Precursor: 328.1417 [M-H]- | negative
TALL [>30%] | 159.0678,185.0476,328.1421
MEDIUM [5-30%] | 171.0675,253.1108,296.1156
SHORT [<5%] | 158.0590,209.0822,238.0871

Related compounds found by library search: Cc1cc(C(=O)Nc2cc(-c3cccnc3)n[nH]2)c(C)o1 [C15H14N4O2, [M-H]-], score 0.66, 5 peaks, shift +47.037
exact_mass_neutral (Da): 329.1488
What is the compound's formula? C16H19N5O3
Which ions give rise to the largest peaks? 296.1156 C15H14N5O2-; 253.1108 C14H13N4O-; 185.0476 C9H5N4O-; 171.0675 C9H7N4-; 159.0678 C8H7N4-
Index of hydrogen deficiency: 10
Identify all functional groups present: amide; methoxy; carbamate; pyridine; piperidine; pyrazole
Annotated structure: COC(=O)N1CCCC(C(=O)Nc2cc(-c3ccncc3)n[nH]2)C1
Instrument: Bruker timsTOF Pro 2
CE: 20/40/60 eV combined
CCS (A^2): 186.0
